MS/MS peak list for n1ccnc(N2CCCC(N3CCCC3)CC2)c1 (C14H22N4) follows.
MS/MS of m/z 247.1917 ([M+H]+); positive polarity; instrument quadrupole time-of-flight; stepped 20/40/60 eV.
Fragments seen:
176.119 999
122.072 605
247.192 158
81.046 74
108.056 53
148.088 37
79.030 33
134.072 26
95.061 23
Ion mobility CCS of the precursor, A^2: 152.7
